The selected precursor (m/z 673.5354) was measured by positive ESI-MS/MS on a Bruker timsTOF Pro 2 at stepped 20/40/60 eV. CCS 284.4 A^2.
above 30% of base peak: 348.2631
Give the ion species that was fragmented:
[2M+Na]+
Which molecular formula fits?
C18H35N3O2
